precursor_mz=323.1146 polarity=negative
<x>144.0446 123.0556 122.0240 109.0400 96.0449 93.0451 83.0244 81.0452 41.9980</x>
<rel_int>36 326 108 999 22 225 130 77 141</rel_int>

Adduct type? [M-H]-. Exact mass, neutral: 324.1222. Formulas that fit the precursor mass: C13H21FO8 (-0.5 ppm), C17H16N4O3 (-1.1 ppm), C10H21F4N2O3P (-2.2 ppm), C12H16F4N4O2 (+2.9 ppm); 26 CHNOPSFCl formulas within 5 ppm. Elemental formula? C17H16N4O3. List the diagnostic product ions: 41.9980 = cyanate. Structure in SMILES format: Cc1cc(=O)n(CC(=O)NCc2ccc(-c3ccoc3)nc2)cn1. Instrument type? Orbitrap ID-X. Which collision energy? NCE 60.
